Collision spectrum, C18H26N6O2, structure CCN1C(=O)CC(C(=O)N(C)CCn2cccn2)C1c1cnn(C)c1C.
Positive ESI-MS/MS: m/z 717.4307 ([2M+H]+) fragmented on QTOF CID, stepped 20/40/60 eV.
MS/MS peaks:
abundant (> 30 %): 234.1241,359.2192 | less abundant (5–30 %): 126.1025,138.0556,195.1133,206.1294,263.1517 | low abundance (≤ 5 %): 135.0923,152.1192,163.0876
